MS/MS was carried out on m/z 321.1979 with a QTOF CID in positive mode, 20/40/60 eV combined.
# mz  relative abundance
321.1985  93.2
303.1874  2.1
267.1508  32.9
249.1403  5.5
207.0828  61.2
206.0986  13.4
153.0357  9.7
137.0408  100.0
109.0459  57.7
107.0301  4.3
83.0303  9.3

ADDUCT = [M+H]+
FORMULA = C18H25FN2O2
FRAGMENTS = 267.1508 C14H20FN2O2+, 249.1403 C14H18FN2O+, 207.0828 C12H12FO2+, 206.0986 C12H13FNO+, 153.0357 C8H6FO2+, 137.0408 C8H6FO+, 109.0459 C7H6F+, 107.0301 C7H4F+
RDBE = 7
SMILES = C(NC)C1CCN(C(=O)c2ccc(F)c(COCC3CC3)c2)C1
